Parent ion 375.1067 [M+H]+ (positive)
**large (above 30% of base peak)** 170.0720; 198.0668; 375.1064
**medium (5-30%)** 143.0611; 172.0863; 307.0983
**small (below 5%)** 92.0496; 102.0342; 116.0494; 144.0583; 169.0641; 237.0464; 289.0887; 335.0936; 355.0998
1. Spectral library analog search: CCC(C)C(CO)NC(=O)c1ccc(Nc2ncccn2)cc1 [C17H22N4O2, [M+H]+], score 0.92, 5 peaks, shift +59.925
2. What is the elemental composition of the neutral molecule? C18H13F3N4O2
3. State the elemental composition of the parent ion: C18H14F3N4O2+
4. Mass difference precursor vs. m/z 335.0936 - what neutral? F2H2
5. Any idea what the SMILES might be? N(c1cccc(C(=O)Nc2cc(F)cc(OC(F)F)c2)c1)c1ncccn1
6. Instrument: Bruker timsTOF Pro 2
7. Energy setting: stepped 20/40/60 eV
8. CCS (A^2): 186.9
